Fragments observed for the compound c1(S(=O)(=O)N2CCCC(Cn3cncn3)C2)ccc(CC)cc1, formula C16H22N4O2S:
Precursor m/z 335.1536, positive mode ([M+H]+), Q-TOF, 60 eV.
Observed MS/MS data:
68.0501 <21> <C4H6N+>
77.0390 <627> <C6H5+>
79.0546 <813> <C6H7+>
82.0654 <111> <C5H8N+>
96.0815 <89> <C6H10N+>
103.0550 <578> <C8H7+>
105.0706 <1000> <C8H9+>
133.0771 <51> <C8H9N2+>
169.0317 <27> <C8H9O2S+>
